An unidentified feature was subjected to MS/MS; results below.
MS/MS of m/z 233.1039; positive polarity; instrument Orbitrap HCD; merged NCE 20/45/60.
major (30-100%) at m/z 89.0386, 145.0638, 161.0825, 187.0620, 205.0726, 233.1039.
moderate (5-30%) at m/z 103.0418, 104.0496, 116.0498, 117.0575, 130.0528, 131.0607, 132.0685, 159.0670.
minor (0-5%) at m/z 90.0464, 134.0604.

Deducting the [M+H]+ adduct from the precursor gives 233.1039 - 1.0073 = 232.0966 Da.
Tolerance 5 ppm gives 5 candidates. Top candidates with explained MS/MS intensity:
C6H15F3N4S -1.4 ppm, 29%
C8H13FN4O3 -2.3 ppm, 8%
C11H12N4O2 +2.6 ppm, 100%
The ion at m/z 161.0825 discriminates the candidates: C11H12N4O2 gives C8H9N4+, while C6H15F3N4S offers no subformula.
Scoring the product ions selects C11H12N4O2 (mass error +2.6 ppm, RDBE 8).
Fragment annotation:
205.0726 C9H9N4O2+, loss of ethylene (C2H4)
187.0620 C9H7N4O+, loss of ethanol (C2H6O)
161.0825 C8H9N4+, loss of C3H4O2
159.0670 C8H7N4+, loss of C3H6O2
131.0607 C8H7N2+, loss of C3H6N2O2
Matched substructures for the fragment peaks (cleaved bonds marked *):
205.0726 *OC(=O)NNc1nncc2ccccc12
187.0620 *C(=O)NNc1nncc2ccccc12
161.0825 *NNc1nncc2ccccc12
159.0670 *NNc1nncc2ccccc12
The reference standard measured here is todralazine, C11H12N4O2, CCOC(=O)NNc1nncc2ccccc12.
Identify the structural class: Organoheterocyclic compounds > Diazanaphthalenes > Benzodiazines
